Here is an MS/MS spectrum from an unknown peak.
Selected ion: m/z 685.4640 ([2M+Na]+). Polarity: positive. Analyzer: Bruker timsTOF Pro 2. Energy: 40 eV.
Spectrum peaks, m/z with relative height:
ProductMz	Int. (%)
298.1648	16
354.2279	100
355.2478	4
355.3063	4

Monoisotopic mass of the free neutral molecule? 331.2372
Formula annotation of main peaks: 298.1648 C14H21N5NaO+
Annotate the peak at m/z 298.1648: C14H21N5NaO+
Which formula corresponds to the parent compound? C18H29N5O
Structure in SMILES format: Cn1ccc(CNC(=O)Nc2cc(C(C)(C)C)nn2C(C)(C)C)c1
